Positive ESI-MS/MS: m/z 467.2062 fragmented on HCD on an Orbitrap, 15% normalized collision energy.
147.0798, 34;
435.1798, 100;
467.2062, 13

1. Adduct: [M+H]+
2. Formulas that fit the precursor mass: C27H30O7 (-0.5 ppm), C25H30ClF3N2O (-2.0 ppm), C22H33F3O5S (-2.5 ppm), C14H35ClN6O7S (+2.7 ppm), C20H35FN2O5S2 (+3.8 ppm); 116 CHNOPSFCl formulas within 5 ppm
3. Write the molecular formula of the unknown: C27H30O7
4. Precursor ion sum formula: C27H31O7+
5. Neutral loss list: CH4O (methanol) to 435.1798
6. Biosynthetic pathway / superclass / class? Terpenoids / Triterpenoids / Limonoids
7. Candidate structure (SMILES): O1C(=O)C2(C)C=CC(=O)C3(C)C2C1C1OC2CC(c4ccoc4)C(C)=C2C1(C)C3CC(=O)OC
8. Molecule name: Nimbolide
9. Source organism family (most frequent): Meliaceae
